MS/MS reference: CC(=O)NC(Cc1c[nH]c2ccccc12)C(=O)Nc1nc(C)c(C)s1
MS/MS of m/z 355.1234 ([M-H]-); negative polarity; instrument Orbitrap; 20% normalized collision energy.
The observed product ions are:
98.024 (55, C4H4NO2-), 127.032 (26, C5H7N2S-), 150.066 (3), 184.053 (10), 226.064 (100), 279.123 (2), 313.112 (3, C16H17N4OS-), 355.121 (31, C18H19N4O2S-)
